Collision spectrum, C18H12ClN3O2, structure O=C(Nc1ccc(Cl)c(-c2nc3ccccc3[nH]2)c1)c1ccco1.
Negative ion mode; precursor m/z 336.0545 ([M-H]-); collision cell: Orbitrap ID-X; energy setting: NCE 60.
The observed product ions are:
S [over 30%] at m/z 268.0272.
M [5 to 30%] at m/z 67.0183, 204.0555, 225.0215, 232.0506.
W [up to 5%] at m/z 41.0027, 41.9980, 49.0078.
